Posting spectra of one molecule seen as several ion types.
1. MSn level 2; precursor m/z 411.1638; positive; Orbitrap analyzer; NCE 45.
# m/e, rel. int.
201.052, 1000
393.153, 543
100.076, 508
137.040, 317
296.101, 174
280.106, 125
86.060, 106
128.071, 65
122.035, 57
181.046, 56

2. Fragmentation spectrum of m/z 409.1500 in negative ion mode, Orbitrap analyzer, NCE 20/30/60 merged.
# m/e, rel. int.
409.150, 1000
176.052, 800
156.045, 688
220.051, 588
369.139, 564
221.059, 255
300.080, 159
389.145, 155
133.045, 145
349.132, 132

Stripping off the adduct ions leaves 410.1565 from 411.1638 as [M+H]+, 410.1573 from 409.1500 as [M-H]-.
Question: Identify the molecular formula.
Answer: C19H21F3N4O3
Question: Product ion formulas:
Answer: from the [M+H]+ precursor, 393.153 C19H20F3N4O2+; 296.101 C14H13F3N3O+; 280.106 C14H13F3N3+; 201.052 C10H8F3O+; 100.076 C5H10NO+
Question: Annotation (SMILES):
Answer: O=C(Nc1ccn(CC(=O)N2CCOCC2)n1)c1ccccc1CCC(F)(F)F
